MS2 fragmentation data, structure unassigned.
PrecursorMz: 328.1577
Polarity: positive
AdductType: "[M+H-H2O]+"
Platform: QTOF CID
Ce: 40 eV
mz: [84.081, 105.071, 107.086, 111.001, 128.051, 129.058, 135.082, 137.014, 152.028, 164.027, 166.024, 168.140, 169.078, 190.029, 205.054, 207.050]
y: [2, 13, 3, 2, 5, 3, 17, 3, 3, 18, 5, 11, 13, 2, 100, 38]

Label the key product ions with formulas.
205.054 C11H10ClN2+; 105.071 C8H9+
What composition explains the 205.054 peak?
C11H10ClN2+
Loss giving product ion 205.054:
C8H13N
Chemical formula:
C19H24ClN3O
Count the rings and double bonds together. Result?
9
Can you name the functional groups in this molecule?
alcohol, secondary amine, benzene ring, pyrazole, aryl chloride
Propose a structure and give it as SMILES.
Cc1nn(-c2ccccc2Cl)cc1CNCC(O)(C1CC1)C1CC1
